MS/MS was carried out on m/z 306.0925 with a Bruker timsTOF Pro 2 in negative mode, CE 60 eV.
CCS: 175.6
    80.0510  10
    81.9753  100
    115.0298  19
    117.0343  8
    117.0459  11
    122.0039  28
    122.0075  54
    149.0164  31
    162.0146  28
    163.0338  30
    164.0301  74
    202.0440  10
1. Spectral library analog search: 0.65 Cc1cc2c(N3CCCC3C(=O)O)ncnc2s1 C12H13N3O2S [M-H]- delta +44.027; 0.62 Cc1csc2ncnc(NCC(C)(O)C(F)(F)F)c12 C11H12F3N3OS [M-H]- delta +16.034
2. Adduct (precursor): [M-H]-
3. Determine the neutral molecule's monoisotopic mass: 307.0991
4. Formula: C14H17N3O3S
5. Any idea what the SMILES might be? c1(N2CCC(COC)(C(=O)O)C2)ncnc2c(C)csc12
6. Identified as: 3-(methoxymethyl)-1-{7-methylthieno[3,2-d]pyrimidin-4-yl}pyrrolidine-3-carboxylic acid
